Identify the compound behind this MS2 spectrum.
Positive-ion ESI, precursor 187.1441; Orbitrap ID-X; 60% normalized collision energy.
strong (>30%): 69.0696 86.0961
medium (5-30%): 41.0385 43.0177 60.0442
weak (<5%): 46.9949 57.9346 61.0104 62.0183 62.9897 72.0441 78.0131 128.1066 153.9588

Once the [M+H]+ adduct is accounted for, M = 187.1441 - 1.0073 = 186.1368 Da.
Of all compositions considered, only C9H18N2O2 agrees within 5 ppm (error 0.0 ppm, RDBE 2).
Product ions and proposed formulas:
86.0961 C5H12N+, loss of C4H7NO2
69.0696 C5H9+, loss of C4H10N2O2
60.0442 C2H6NO+, loss of C7H13NO
43.0177 C2H3O+, loss of C7H16N2O
41.0385 C3H5+, loss of C6H14N2O2
Structure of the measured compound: N-(5-acetamidopentyl)acetamide, C9H18N2O2, CC(=O)NCCCCCNC(C)=O.
How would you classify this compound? Organic acids and derivatives > Carboxylic acids and derivatives > Carboxylic acid derivatives
